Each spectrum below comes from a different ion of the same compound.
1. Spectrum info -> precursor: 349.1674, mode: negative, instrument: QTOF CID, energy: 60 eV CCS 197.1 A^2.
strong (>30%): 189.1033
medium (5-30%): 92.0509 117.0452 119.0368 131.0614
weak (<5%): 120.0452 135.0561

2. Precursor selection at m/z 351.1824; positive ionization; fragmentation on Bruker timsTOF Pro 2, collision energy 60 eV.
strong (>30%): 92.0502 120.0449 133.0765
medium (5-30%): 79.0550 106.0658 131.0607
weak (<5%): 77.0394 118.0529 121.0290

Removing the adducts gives 350.1747 from 349.1674 as [M-H]-, 350.1751 from 351.1824 as [M+H]+.
- Deduce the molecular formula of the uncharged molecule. C20H22N4O2
- Key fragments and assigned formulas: from the [M+H]+ precursor, 133.0765 C8H9N2+, 131.0607 C8H7N2+, 120.0449 C7H6NO+, 106.0658 C7H8N+, 92.0502 C6H6N+
- Connectivity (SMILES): C1(C(=O)Nc2ccc(C(=O)N3CCCC3)cc2)CCc2ncncc2C1
